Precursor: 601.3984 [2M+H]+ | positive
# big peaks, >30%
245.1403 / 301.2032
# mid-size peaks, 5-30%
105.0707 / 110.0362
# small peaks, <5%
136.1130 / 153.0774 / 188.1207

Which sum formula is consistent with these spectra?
C17H24N4O
Identify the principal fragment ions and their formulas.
301.2032 C17H25N4O+; 245.1403 C13H17N4O+; 110.0362 C4H4N3O+; 105.0707 C8H9+
Functional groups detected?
urea; benzene ring; pyrazole
Suggested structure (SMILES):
Cc1ccccc1CN(C)C(=O)Nc1cnn(C(C)(C)C)c1
Instrument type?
Bruker timsTOF Pro 2
CE:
stepped 20/40/60 eV
Collision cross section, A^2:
250.1
